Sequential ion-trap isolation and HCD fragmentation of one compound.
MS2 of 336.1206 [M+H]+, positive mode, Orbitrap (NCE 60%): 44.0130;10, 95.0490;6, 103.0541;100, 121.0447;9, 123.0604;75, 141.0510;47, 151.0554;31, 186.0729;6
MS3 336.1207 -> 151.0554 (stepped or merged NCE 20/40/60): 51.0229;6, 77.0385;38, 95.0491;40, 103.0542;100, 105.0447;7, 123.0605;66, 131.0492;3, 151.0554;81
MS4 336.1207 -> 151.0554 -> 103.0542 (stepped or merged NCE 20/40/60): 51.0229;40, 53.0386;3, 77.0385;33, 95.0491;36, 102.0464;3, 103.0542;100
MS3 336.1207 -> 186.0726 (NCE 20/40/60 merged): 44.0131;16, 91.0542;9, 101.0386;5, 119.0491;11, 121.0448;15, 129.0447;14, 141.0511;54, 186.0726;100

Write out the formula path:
C18H17F3NO2+ -(C9H9F2NO)-> C9H8FO+ -(CHFO)-> C8H7+
C18H17F3NO2+ -(C9H7FO)-> C9H10F2NO+
formula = C18H16F3NO2
smiles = CC(C(=O)NC1CCOc2c(F)cccc21)c1c(F)cccc1F
